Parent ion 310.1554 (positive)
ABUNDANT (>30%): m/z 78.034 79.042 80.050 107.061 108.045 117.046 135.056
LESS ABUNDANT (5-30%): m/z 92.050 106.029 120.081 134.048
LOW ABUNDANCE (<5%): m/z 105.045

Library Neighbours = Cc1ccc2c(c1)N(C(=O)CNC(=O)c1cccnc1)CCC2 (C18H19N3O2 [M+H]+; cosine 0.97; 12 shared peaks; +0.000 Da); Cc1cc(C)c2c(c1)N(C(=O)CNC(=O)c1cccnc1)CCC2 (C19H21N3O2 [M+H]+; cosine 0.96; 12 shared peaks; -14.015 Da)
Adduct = [M+H]+
Formula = C18H19N3O2
Fragments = 135.056 C7H7N2O+; 107.061 C6H7N2+; 80.050 C5H6N+; 79.042 C5H5N+; 78.034 C5H4N+
Smiles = CC1CCN(C(=O)CNC(=O)c2cccnc2)c2ccccc21
Instrument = Bruker timsTOF Pro 2
Collision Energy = 60 eV
Ccs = 186.8
